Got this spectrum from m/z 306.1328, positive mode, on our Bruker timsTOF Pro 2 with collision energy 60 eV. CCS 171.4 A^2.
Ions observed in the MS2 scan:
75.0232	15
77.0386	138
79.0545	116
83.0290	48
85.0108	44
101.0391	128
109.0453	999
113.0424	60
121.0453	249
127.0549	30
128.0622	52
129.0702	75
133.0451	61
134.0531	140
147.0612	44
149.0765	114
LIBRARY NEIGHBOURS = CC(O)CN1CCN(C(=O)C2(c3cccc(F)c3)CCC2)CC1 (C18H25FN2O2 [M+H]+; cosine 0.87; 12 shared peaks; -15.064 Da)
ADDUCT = [M+H-H2O]+
CANDIDATE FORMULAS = C17H22FNO2S (+1.7 ppm), C13H22FNO7 (-6.0 ppm), C17H19F2NO3 (+8.6 ppm), C11H21N3O8 (+10.0 ppm); 38 CHNOPSFCl formulas within 10 ppm
FORMULA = C17H22FNO2S
FRAGMENTS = 134.0531 C9H7F+; 121.0453 C8H6F+; 109.0453 C7H6F+
DIAGNOSTIC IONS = 109.0453 = fluorobenzyl, 77.0386 = phenyl
SMILES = O=C(NCC1(O)CCSCC1)C1(c2cccc(F)c2)CCC1
NAME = 1-(3-fluorophenyl)-N-[(4-hydroxythian-4-yl)methyl]cyclobutane-1-carboxamide
